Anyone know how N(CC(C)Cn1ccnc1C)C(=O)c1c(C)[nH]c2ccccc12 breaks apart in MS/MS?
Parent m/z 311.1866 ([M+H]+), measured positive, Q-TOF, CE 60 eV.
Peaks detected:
158.0610,100.0 <C10H8NO+>
130.0659,40.1 <C9H8N+>
103.0549,10.5
77.0396,3.6 <C6H5+>
128.0498,2.3 <C9H6N+>
Collision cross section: 175.8
